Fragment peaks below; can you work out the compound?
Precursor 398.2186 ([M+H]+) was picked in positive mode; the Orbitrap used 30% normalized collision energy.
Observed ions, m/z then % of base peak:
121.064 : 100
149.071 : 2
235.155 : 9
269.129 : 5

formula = C21H27N5O3
smiles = COc1ccc(CNC(=O)N2CCN(C(=O)c3cc4n(n3)CCCC4)CC2)cc1
